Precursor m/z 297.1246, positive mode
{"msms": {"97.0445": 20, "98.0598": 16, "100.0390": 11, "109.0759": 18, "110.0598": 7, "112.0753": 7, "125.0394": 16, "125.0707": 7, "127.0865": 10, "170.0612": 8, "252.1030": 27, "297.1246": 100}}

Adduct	[M+H]+
Candidate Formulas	C14H17FN2O4 (+0.3 ppm), C12H19F3N2OS (+1.0 ppm), C9H21ClN6OS (-4.3 ppm); 17 CHNOPSFCl formulas within 5 ppm
Formula	C14H17FN2O4
Precursor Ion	C14H18FN2O4+
Fragments	252.1030 C13H15FNO3+, 170.0612 C8H9FNO2+, 127.0865 C6H11N2O+, 125.0394 C7H6FO+, 109.0759 C6H9N2+, 100.0390 C4H6NO2+, 98.0598 C5H8NO+, 97.0445 C6H6F+
Neutral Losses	CH3NO (formamide (or NH3 + CO)) to 252.1030
Smiles	NC(=O)C1(O)CCN(C(=O)COc2ccccc2F)CC1
Name	1-[2-(2-fluorophenoxy)acetyl]-4-hydroxypiperidine-4-carboxamide
Instrument	Orbitrap ID-X
Collision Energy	NCE 15/20/60 merged
